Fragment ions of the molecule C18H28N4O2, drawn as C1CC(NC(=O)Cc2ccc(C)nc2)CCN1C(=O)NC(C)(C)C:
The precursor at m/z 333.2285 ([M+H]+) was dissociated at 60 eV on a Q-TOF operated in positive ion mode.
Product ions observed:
mass = [134.061,106.066,107.073,84.081,151.087,79.054,77.039,127.087,82.066,133.077,92.050,99.056,67.054];
ab = [1.00,0.76,0.49,0.32,0.30,0.12,0.11,0.09,0.05,0.04,0.04,0.03,0.03];
Collision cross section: 180.2
